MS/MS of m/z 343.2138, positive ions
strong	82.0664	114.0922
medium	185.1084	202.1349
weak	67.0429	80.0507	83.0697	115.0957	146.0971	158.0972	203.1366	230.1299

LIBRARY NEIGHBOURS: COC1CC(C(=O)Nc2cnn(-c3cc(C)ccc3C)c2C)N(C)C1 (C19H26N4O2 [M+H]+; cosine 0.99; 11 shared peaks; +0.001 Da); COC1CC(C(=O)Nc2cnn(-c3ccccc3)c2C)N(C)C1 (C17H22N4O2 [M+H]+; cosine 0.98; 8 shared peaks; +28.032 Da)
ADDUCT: [M+H]+
FORMULA: C19H26N4O2
FRAGMENTS: 202.1349 C12H16N3+, 185.1084 C12H13N2+, 114.0922 C6H12NO+, 82.0664 C5H8N+
GROUPS: amide; methoxy; tertiary amine; benzene ring; pyrrolidine; pyrazole
NAME: (2S,4S)-N-[5-ethyl-1-(2-methylphenyl)-1H-pyrazol-4-yl]-4-methoxy-1-methylpyrrolidine-2-carboxamide
SMILES: CCc1c(NC(=O)C2CC(OC)CN2C)cnn1-c1ccccc1C
INSTRUMENT: Bruker timsTOF Pro 2
COLLISION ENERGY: 40 eV
CCS: 185.2
